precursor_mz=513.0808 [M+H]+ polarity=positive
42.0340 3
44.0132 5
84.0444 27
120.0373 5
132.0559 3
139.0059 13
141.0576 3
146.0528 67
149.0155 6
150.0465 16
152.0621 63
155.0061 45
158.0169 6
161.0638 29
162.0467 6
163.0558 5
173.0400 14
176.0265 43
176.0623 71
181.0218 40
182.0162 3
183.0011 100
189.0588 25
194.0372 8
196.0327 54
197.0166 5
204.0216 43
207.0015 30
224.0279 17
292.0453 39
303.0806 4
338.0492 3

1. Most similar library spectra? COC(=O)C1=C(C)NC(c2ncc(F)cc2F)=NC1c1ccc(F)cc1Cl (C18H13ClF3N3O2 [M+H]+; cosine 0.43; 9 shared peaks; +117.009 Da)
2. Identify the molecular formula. C24H16Cl2F2N6O
3. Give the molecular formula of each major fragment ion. 196.0327 C10H8ClFN+, 181.0218 C10H7ClF+, 176.0623 C9H7FN3+, 176.0265 C10H7ClN+, 152.0621 C7H7FN3+
4. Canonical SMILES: CC1=C(C(=O)Nc2cc3cn[nH]c3cc2F)C(c2ccc(Cl)cc2F)N=C(c2ccnc(Cl)c2)N1
5. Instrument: Orbitrap ID-X
6. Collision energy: NCE 60
